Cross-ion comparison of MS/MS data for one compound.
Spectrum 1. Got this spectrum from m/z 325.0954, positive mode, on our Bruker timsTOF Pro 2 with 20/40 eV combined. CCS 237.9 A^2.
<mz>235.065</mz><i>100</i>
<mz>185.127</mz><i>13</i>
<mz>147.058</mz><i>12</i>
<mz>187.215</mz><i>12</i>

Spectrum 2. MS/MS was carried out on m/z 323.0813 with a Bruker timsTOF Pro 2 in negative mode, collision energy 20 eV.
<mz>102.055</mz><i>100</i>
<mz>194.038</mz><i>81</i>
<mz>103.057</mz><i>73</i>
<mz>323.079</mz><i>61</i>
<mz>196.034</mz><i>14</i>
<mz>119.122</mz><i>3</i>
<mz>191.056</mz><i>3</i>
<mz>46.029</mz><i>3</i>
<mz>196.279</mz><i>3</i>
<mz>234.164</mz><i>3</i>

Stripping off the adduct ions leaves 324.0881 from 325.0954 as [M+H]+, 324.0886 from 323.0813 as [M-H]-.
Question: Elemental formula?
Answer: C15H17ClN2O4
Question: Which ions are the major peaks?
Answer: from the [M-H]- precursor, 103.057 C8H7-
Question: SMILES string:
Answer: CN(CCC(=O)O)C(=O)C1CCN(c2cccc(Cl)c2)C1=O
